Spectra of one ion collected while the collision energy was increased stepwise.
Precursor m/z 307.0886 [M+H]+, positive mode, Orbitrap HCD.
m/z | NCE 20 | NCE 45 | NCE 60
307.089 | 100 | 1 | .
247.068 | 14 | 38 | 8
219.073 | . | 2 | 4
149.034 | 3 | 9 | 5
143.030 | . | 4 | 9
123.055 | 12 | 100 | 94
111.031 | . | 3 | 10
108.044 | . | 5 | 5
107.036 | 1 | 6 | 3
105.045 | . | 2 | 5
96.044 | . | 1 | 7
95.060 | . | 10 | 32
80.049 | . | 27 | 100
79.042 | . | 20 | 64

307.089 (C15H13F2N2O3+) is most intense at low collision energy but is overtaken by 80.049 (C5H6N+) at high collision energy.
formula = C15H12F2N2O3
smiles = O=C(O)CC(NC(=O)c1ccncc1)c1ccc(F)cc1F
